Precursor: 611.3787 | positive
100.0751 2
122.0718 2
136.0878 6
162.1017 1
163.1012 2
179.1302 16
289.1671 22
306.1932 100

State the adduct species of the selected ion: [2M+H]+. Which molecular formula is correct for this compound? C15H23N5O2. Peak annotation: 306.1932 C15H24N5O2+, 289.1671 C15H21N4O2+, 179.1302 C9H15N4+. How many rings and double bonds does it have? 7. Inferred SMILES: NCC1CCC(C(=O)N2CCCN(c3ncccn3)CC2)O1. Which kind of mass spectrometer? Bruker timsTOF Pro 2. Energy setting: 20/40/60 eV combined. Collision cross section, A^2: 240.1.
